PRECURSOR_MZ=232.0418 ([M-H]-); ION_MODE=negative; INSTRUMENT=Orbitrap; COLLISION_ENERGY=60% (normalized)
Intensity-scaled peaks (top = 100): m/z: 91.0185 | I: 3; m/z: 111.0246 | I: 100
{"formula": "C12H8FNO3", "smiles": "c1(Oc2cc(C(=O)O)ccn2)ccccc1F"}
